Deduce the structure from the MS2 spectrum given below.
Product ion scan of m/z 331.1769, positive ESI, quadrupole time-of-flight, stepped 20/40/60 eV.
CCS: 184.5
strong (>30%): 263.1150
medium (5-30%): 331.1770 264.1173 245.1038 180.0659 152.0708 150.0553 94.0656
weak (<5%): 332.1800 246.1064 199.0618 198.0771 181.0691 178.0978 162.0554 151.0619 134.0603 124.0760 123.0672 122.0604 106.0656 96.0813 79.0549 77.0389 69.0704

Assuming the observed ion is [M+H]+, M is 331.1769 - 1.0073 = 330.1696 Da.
The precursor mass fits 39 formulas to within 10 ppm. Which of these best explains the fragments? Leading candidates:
C10H22N10OS -0.8 ppm, 90%
C17H22N4O3 +1.3 ppm, 91%
C15H24F2N4S +2.0 ppm, 82%
C15H27N2O4P -3.7 ppm, 90%
C12H23ClN8O +3.9 ppm, 90%
The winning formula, C17H22N4O3, shows a +1.3 ppm deviation and RDBE 9.
Fragment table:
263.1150 C12H15N4O3+, loss of C5H8
245.1038 C12H13N4O2+, loss of C5H10O
180.0659 C9H10NO3+, loss of C8H13N3
150.0553 C8H8NO2+, loss of C9H15N3O
94.0656 C6H8N+, loss of C11H15N3O3
Proposed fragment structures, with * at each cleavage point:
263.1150 *n1nccc1NC(=O)c1coc(C2CCOCC2)n1
245.1038 *c1nc(C(=O)Nc2ccnn2C(C)C2CC2)co1
180.0659 *C(=O)c1coc(C2CCOCC2)n1
150.0553 *c1coc(C2CCOCC2)n1
Result: N-[1-(1-cyclopropylethyl)-1H-pyrazol-5-yl]-2-(oxan-4-yl)-1,3-oxazole-4-carboxamide | C17H22N4O3 | CC(C1CC1)n1nccc1NC(=O)c1coc(C2CCOCC2)n1
